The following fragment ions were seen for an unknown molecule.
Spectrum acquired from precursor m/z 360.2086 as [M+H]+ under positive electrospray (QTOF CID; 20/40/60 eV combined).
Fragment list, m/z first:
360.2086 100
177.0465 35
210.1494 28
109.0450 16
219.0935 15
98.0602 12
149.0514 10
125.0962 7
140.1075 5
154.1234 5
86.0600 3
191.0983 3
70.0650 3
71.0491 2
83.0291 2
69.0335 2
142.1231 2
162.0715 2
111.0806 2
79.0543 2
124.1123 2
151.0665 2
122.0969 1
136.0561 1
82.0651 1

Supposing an [M+H]+ ion, M works out to 360.2086 - 1.0073 = 359.2013 Da.
A 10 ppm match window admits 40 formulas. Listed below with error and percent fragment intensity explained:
C21H30NO2P -0.3 ppm, 84%
C11H28F2N7O2P +0.9 ppm, 77%
C20H26FN3O2 +1.2 ppm, 99%
C15H29N5O3S +6.2 ppm, 89%
Checked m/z 109.0450 again - fits C7H6F+ under C20H26FN3O2, nothing fits under C15H29N5O3S.
The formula C20H26FN3O2 best accounts for the observed fragments, at +1.2 ppm and RDBE 9.
Main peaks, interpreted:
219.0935 C12H12FN2O+, loss of C8H15NO
191.0983 C11H12FN2+, loss of C9H15NO2
177.0465 C9H6FN2O+, loss of C11H21NO
154.1234 C9H16NO+, loss of C11H11FN2O
149.0514 C8H6FN2+, loss of C12H21NO2
140.1075 C8H14NO+, loss of C12H13FN2O
125.0962 C8H13O+, loss of C12H14FN3O
109.0450 C7H6F+, loss of C13H21N3O2; fluorobenzyl
70.0650 C4H8N+, loss of C16H19FN2O2
Substructures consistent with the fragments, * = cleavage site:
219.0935 *CCCc1nc(-c2ccc(C)c(F)c2)no1
177.0465 *c1nc(-c2ccc(C)c(F)c2)no1
154.1234 *CN1CCC(C2(O)CC2)CC1
140.1075 *N1CCC(C2(O)CC2)CC1
Everything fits Cc1ccc(-c2noc(CCCN3CCC(C4(O)CC4)CC3)n2)cc1F, a C20H26FN3O2 molecule.
